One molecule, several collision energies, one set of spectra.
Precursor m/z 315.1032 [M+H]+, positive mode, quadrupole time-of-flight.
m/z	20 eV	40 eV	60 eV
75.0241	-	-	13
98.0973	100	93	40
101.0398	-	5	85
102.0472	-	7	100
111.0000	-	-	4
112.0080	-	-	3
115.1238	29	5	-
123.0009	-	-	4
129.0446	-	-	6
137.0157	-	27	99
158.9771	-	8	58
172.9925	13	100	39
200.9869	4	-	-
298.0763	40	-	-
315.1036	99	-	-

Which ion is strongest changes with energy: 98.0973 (C6H12N+) at the low end, 102.0472 (C8H6+) at the high end.
Question: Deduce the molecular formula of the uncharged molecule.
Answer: C15H20Cl2N2O
Question: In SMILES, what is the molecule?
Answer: CC1CC(N)CCN1C(=O)CCc1cccc(Cl)c1Cl
